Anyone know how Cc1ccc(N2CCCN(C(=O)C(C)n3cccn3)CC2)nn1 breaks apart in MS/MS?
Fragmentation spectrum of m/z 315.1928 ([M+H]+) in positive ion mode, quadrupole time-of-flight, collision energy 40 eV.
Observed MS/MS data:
# Product m/z;Height (%);Ion
82.065;3;C5H8N+
95.061;89;C5H7N2+
110.072;5;C5H8N3+
112.076;4;C6H10NO+
122.072;19;C6H8N3+
136.088;33;C7H10N3+
148.087;11;C8H10N3+
150.103;100;C8H12N3+
152.083;5;C7H10N3O+
162.103;6;C9H12N3+
176.119;13;C10H14N3+
180.114;11;C9H14N3O+
191.130;12;C10H15N4+
193.146;81;C10H17N4+
204.114;3;C11H14N3O+
247.156;16;C13H19N4O+
315.194;9;C16H23N6O+
